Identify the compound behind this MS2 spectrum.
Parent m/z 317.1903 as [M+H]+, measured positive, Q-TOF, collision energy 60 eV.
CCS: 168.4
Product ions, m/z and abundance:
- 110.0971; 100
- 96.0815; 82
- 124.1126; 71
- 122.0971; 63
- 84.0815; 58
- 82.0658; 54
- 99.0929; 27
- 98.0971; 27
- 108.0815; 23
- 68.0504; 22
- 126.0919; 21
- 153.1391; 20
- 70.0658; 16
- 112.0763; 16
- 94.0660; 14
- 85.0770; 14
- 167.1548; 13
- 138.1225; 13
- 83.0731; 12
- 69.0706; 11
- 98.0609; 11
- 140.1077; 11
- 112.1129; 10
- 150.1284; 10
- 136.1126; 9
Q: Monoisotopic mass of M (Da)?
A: 316.1821
Q: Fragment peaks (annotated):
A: 124.1126 C8H14N+; 122.0971 C8H12N+; 110.0971 C7H12N+; 96.0815 C6H10N+; 84.0815 C5H10N+
Q: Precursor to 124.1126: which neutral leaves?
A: C7H15NO3S
Q: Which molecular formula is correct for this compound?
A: C15H28N2O3S
Q: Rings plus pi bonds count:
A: 3
Q: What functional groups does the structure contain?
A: amide, tertiary amine
Q: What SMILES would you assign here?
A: CC(C)(C(=O)N1CCCN(C2CCCC2)CC1)S(C)(=O)=O
